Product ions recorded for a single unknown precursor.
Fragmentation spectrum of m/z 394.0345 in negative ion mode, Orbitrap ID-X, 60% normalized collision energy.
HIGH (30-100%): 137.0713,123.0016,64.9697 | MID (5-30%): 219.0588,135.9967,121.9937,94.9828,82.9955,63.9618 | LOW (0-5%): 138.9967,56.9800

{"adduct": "[M-H]-", "neutral_mass": "395.0432", "formula": "C16H17N3O3S3", "rdbe": "10", "groups": "sulfonamide, thiophene", "smiles": "s1cc(-c2noc(C3CCCC3)n2)cc1S(=O)(=O)NCc1cccs1", "name": "4-(5-CYCLOPENTYL-1,2,4-OXADIAZOL-3-YL)-N-[(THIOPHEN-2-YL)METHYL]THIOPHENE-2-SULFONAMIDE"}
